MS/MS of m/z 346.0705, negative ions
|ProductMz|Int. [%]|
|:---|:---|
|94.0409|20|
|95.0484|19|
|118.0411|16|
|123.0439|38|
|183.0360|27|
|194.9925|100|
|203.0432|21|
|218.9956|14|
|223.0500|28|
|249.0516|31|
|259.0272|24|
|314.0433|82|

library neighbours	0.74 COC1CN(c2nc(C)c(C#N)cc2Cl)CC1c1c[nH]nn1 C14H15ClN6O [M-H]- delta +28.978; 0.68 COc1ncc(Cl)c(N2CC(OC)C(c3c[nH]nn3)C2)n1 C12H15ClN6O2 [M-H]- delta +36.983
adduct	[M-H]-
neutral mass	347.0761
candidate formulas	C10H19FNO9P (-1.1 ppm), C12H20ClF2NO4S (+2.3 ppm), C16H17N3O2S2 (+4.5 ppm), C13H13ClF3N5O (+4.9 ppm); 95 CHNOPSFCl formulas within 10 ppm
formula	C13H13ClF3N5O
fragments	314.0433 C12H8ClF3N5-, 259.0272 C11H7ClF3N2-, 218.9956 C8H3ClF3N2-, 203.0432 C8H6F3N2O-, 194.9925 C6H3ClF3N2-, 118.0411 C6H4N3-, 94.0409 C4H4N3-
smiles	COC1CN(c2ncc(C(F)(F)F)cc2Cl)CC1c1c[nH]nn1
instrument	Bruker timsTOF Pro 2
collision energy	40 eV
ccs	186.2
